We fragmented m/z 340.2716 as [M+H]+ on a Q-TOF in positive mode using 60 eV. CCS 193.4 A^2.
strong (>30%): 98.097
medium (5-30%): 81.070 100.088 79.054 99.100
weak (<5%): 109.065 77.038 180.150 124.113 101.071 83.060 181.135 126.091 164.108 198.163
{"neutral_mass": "339.2634", "candidate_formulas": "C14H34FN5O3 (-0.7 ppm), C17H33N5O2 (+2.6 ppm), C12H34ClN9 (+5.2 ppm), C12H31F2N9 (-8.0 ppm), C15H32F3N5 (+9.9 ppm); 6 CHNOPSFCl formulas within 10 ppm", "formula": "C17H33N5O2", "precursor_ion": "C17H34N5O2+", "fragments": "100.088 C4H10N3+, 98.097 C6H12N+, 81.070 C6H9+, 79.054 C6H7+", "rdbe": "4", "smiles": "NCC(CNC(=O)C1(N)CCCCC1)NC(=O)C1(N)CCCCC1"}
